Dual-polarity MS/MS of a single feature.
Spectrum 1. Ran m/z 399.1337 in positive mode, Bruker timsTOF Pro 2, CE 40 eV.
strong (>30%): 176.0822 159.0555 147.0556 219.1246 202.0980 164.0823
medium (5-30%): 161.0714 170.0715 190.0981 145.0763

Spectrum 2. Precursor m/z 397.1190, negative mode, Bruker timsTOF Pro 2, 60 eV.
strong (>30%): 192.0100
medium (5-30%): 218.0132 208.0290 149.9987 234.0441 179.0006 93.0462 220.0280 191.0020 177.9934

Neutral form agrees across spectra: 398.1264 from 399.1337 as [M+H]+, 398.1263 from 397.1190 as [M-H]-.
FORMULA: C19H19ClN6O2
FRAGMENTS: from the [M-H]- precursor, 234.0441 C11H9ClN3O-, 218.0132 C10H5ClN3O-, 208.0290 C9H7ClN3O-, 179.0006 C8H4ClN2O-, 149.9987 C7H3ClN2-
SMILES: NC(=O)c1cccnc1N1CCN(Cc2nc3ccc(Cl)cc3c(=O)[nH]2)CC1
NAME: 2-{4-[(6-chloro-4-oxo-3,4-dihydroquinazolin-2-yl)methyl]piperazin-1-yl}pyridine-3-carboxamide
